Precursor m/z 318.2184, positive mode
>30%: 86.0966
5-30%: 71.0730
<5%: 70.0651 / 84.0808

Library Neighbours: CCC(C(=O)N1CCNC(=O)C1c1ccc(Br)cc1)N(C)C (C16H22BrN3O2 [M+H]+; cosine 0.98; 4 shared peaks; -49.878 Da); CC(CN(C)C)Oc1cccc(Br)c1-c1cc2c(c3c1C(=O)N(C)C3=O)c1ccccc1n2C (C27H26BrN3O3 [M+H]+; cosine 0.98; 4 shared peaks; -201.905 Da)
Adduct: [M+H]+
Candidate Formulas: C18H27N3O2 (+2.5 ppm), C16H32NO3P (-2.7 ppm), C8H25F2N9O2 (+3.8 ppm), C13H28ClN7 (+5.2 ppm), C15H31N3O2S (-8.1 ppm); 12 CHNOPSFCl formulas within 10 ppm
Formula: C18H27N3O2
Fragments: 86.0966 C5H12N+, 84.0808 C5H10N+, 71.0730 C4H9N+
Smiles: CCC(C(=O)NCC1CC(=O)N(C)C1c1ccccc1)N(C)C
Name: 2-(dimethylamino)-N-[(1-methyl-5-oxo-2-phenylpyrrolidin-3-yl)methyl]butanamide
Instrument: Bruker timsTOF Pro 2
Collision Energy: 60 eV
Ccs: 174.0
